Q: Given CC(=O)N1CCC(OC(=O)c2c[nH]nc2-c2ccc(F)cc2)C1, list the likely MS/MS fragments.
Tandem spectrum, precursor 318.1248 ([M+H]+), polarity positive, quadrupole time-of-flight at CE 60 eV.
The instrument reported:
68.050 (44, C4H6N+), 70.066 (999, C4H8N+), 75.023 (21, C6H3+), 83.030 (39), 95.030 (317, C6H4F+), 96.037 (49, C6H5F+), 107.030 (275), 121.029 (24), 122.043 (61), 133.046 (153), 133.049 (41), 134.041 (788), 144.025 (23, C9H3FN+), 146.036 (20), 146.041 (120, C9H5FN+), 148.019 (149), 162.036 (828), 189.048 (442, C10H6FN2O+)
Collision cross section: 167.4
